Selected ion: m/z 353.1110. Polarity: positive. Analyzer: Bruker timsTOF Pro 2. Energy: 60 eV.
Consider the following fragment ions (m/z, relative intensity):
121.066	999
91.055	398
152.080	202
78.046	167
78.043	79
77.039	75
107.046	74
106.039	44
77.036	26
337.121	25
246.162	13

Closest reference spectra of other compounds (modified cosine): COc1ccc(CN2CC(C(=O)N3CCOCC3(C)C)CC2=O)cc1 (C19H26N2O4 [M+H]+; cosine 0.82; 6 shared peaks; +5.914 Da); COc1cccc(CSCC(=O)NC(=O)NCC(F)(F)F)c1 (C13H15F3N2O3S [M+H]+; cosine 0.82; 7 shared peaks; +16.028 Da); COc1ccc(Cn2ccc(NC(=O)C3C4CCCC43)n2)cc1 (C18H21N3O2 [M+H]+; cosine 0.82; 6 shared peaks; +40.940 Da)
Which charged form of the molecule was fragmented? [M+Na]+
Formulas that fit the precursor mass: C17H18N2O5 (+0.6 ppm), C20H17F3O (-4.2 ppm), C11H27N2O3PS2 (+5.2 ppm), C10H15FN8O4 (+5.3 ppm), C11H16F2N8S (+9.4 ppm); 66 CHNOPSFCl formulas within 10 ppm
Neutral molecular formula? C17H18N2O5
Putative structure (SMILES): c1nc(C(=O)NCc2ccc(OC)cc2OC)ccc1C(=O)OC
